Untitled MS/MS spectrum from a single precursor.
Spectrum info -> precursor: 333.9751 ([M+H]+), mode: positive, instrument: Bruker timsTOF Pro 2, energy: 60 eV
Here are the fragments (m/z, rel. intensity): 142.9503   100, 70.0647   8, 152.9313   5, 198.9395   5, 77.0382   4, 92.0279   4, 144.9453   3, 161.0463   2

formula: C11H12BrNO4S
groups: carboxylic acid; sulfonamide; benzene ring; pyrrolidine; aryl bromide
smiles: O=C(O)c1ccc(S(=O)(=O)N2CCCC2)c(Br)c1
name: 3-bromo-4-(pyrrolidine-1-sulfonyl)benzoic acid
